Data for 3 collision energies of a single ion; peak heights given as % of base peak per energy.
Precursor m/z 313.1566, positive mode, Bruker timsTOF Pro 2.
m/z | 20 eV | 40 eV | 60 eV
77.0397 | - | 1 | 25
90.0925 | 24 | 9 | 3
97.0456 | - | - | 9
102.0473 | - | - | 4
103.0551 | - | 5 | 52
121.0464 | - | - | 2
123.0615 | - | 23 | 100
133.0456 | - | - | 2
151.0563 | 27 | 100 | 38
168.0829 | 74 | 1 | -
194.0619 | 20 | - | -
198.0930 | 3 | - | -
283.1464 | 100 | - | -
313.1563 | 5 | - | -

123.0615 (C8H8F+) becomes the base peak at high energy, while 283.1464 (C14H20FN2O3+) holds that role at low energy.
{"adduct": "[M+H]+", "fragments": "283.1464 C14H20FN2O3+, 194.0619 C10H9FNO2+, 168.0829 C9H11FNO+, 151.0563 C9H8FO+, 123.0615 C8H8F+, 90.0925 C4H12NO+", "formula": "C15H21FN2O4", "name": "1-[2-(6-fluoro-2,4-dihydro-1,3-benzodioxin-8-yl)ethyl]-3-(3-hydroxy-2-methylpropyl)urea", "smiles": "CC(CO)CNC(=O)NCCc1cc(F)cc2c1OCOC2"}
